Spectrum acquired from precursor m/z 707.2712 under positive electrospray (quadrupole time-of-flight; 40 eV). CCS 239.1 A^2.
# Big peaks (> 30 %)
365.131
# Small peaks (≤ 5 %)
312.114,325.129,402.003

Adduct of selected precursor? [2M+Na]+. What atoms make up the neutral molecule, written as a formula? C14H17F3N6O.
